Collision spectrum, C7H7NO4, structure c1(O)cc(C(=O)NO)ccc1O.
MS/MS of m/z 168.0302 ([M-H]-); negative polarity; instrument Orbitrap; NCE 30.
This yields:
-----
41.003: 20
41.998: 39
66.035: 8
94.030: 16
95.014: 6
108.021: 100
111.009: 9
122.025: 23
124.016: 8
125.024: 7
150.020: 46
151.027: 47
-----
